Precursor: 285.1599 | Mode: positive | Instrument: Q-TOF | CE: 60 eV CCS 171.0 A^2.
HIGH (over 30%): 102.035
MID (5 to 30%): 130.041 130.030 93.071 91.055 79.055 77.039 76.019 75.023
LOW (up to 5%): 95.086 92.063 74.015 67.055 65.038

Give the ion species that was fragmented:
[M+H]+
Neutral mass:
284.1525
Determine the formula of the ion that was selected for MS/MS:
C17H21N2O2+
Assign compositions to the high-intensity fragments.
130.041 C9H6O+; 130.030 C8H4NO+; 102.035 C7H4N+; 93.071 C7H9+; 91.055 C7H7+; 79.055 C6H7+; 77.039 C6H5+; 75.023 C6H3+
What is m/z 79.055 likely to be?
C6H7+
Neutral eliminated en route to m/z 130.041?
C8H15N2O
Signature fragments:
77.039 = phenyl
What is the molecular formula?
C17H20N2O2
Calculate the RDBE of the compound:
9
functional_groups:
amide, nitrile, benzene ring
Please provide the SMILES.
N#Cc1cccc(C(=O)NCC2CCOC3(CCC3)C2)c1
Compound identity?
3-cyano-N-({5-oxaspiro[3.5]nonan-8-yl}methyl)benzamide
